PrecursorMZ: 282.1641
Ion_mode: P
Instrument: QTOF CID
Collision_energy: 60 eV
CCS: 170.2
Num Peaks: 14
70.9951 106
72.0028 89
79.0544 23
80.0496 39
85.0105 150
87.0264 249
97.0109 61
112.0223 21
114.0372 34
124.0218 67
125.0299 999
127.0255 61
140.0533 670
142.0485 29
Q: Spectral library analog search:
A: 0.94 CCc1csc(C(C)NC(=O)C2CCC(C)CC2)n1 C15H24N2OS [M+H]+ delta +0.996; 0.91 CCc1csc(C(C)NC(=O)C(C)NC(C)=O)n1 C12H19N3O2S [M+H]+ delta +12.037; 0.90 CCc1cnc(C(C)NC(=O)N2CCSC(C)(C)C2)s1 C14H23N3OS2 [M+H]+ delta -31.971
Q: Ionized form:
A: [M+H]+
Q: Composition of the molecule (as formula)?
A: C14H23N3OS
Q: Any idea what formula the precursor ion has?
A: C14H24N3OS+
Q: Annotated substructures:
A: urea, thiazole
Q: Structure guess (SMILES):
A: CCc1cnc(C(C)NC(=O)NCC2(CC)CC2)s1
